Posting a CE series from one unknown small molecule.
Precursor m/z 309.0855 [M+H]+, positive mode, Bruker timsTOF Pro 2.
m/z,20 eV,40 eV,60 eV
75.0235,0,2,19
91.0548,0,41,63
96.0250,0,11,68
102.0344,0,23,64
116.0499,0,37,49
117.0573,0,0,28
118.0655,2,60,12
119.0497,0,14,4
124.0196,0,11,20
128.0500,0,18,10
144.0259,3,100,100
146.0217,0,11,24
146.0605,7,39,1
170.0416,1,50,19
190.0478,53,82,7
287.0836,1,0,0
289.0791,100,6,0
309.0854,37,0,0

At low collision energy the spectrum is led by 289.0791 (C15H11F2N2O2+); at high energy, 144.0259 (C6H4F2NO+) takes over.
formula	C15H11F3N2O2
smiles	N#Cc1cccc(OCCn2cccc(C(F)(F)F)c2=O)c1
